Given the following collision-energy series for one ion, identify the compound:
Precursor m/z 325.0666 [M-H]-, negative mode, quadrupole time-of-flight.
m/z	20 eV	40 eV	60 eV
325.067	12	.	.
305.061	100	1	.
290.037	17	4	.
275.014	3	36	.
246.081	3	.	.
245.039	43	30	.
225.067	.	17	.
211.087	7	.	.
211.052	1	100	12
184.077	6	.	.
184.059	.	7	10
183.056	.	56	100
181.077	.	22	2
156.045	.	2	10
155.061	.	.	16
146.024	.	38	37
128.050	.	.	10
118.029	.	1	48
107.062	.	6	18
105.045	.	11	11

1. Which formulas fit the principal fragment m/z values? 305.061 C14H13N2O4S-; 290.037 C13H10N2O4S-; 275.014 C12H7N2O4S-; 245.039 C12H9N2O2S-; 107.062 C6H7N2-; 105.045 C6H5N2-
2. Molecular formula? C14H15FN2O4S
3. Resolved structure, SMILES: COc1cc(F)c(S(=O)(=O)Nc2cc(C)ccn2)cc1OC
